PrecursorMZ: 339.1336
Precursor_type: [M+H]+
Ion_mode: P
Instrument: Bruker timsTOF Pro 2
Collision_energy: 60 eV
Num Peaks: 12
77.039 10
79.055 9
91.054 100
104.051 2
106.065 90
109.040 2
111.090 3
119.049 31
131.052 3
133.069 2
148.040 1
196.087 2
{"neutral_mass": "338.1267", "precursor_ion": "C19H19N2O4+", "fragments": "119.049 C8H7O+; 106.065 C7H8N+; 91.054 C7H7+", "diagnostic_ions": "91.054 = benzyl/tropylium, 77.039 = phenyl", "formula": "C19H18N2O4", "rdbe": "12", "groups": "amide; carbamate; benzene ring", "smiles": "O=C(Nc1ccc(CN2CCOC2=O)cc1)C1Cc2ccccc2O1"}
